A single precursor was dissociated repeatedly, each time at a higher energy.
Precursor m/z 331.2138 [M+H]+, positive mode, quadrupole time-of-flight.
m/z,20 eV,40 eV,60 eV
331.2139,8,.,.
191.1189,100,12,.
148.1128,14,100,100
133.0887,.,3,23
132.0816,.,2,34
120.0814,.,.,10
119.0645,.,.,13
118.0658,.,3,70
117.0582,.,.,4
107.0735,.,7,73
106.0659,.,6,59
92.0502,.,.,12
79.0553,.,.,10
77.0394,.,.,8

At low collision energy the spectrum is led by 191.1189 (C11H15N2O+); at high energy, 148.1128 (C10H14N+) takes over.
Fragments	191.1189 C11H15N2O+, 148.1128 C10H14N+, 133.0887 C9H11N+, 132.0816 C9H10N+, 107.0735 C7H9N+, 106.0659 C7H8N+, 92.0502 C6H6N+
Formula	C18H26N4O2
Smiles	Cc1cccnc1C(NC(=O)N1CC(=O)N(CC2CC2)C1)C(C)C
